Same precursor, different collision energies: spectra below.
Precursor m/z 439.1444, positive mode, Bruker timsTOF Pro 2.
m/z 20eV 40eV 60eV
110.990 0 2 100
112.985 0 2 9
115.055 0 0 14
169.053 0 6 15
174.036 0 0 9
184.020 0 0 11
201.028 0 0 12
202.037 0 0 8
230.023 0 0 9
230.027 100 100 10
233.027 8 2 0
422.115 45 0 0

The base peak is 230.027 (C12H8NO2S+) when the collision energy is low and 110.990 (C5H3OS+) when it is high.
Adduct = [M+NH4]+
Formula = C22H19N3O4S
Smiles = CNC(=O)C1CN(C(=O)c2cccc(NC(=O)c3cccs3)c2)c2ccccc2O1
